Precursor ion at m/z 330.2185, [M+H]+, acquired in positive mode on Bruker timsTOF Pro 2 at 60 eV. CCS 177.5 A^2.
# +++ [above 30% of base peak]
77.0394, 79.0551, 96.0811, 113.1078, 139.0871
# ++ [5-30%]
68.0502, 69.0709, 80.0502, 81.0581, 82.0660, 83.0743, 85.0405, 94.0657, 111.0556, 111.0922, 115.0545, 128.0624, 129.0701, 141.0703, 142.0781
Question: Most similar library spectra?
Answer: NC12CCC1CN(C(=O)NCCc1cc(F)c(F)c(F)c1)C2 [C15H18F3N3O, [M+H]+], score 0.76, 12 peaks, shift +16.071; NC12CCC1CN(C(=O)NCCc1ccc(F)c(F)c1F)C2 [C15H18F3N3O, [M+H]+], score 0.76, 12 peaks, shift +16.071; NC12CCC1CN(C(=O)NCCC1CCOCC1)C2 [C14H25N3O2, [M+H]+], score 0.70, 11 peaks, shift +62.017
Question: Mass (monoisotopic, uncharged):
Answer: 329.2103
Question: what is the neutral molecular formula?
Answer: C19H27N3O2
Question: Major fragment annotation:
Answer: 139.0871 C7H11N2O+, 113.1078 C6H13N2+, 96.0811 C6H10N+, 79.0551 C6H7+, 77.0394 C6H5+
Question: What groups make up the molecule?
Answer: secondary amine; urea; benzene ring; piperidine; piperazine
Question: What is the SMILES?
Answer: CCC1(CNC(=O)N2CC3CCC2CN3)OCCc2ccccc21
